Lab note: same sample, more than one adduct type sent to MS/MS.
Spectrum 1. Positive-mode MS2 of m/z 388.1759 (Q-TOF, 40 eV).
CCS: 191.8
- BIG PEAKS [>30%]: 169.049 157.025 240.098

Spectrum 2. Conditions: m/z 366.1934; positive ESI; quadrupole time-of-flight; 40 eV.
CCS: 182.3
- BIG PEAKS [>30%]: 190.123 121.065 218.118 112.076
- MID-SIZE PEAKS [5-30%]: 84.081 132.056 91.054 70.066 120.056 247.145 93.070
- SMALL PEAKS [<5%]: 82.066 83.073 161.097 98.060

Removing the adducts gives 365.1867 from 388.1759 as [M+Na]+, 365.1861 from 366.1934 as [M+H]+.
FORMULA	C20H23N5O2
FRAGMENTS	from the [M+H]+ precursor, 218.118 C13H16NO2+; 190.123 C12H16NO+; 121.065 C8H9O+; 112.076 C6H10NO+; 84.081 C5H10N+
SMILES	O=C(COc1ccccc1CNCc1nnc2ccccn12)N1CCCC1
